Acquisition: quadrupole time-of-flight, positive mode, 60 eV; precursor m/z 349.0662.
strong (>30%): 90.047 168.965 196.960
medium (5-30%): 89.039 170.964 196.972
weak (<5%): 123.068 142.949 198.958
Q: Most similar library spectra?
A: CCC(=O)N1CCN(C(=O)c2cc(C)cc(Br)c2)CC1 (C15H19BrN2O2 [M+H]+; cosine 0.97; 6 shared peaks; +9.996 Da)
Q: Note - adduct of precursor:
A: [M+H]+
Q: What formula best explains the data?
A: C15H17BrN4O
Q: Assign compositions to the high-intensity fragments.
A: 196.960 C8H6BrO+; 168.965 C7H6Br+; 90.047 C7H6+; 89.039 C7H5+
Q: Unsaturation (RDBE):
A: 9
Q: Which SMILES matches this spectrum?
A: Cc1ccc(C(=O)N2CCCCC2c2nc[nH]n2)cc1Br
